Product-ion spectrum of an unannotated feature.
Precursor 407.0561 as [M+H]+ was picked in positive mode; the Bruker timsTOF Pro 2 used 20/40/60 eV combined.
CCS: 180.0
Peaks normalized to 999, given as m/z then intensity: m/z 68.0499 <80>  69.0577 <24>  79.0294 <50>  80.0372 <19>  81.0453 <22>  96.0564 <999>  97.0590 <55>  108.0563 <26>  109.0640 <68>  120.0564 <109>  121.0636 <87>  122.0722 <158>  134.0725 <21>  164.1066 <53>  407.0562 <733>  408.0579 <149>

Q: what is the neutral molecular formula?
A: C15H14ClF3N4O2S
Q: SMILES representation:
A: O=S(=O)(c1ccc(Cl)cc1C(F)(F)F)N1CCN(c2ncccn2)CC1
Q: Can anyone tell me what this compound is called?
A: 2-{4-[4-chloro-2-(trifluoromethyl)benzenesulfonyl]piperazin-1-yl}pyrimidine
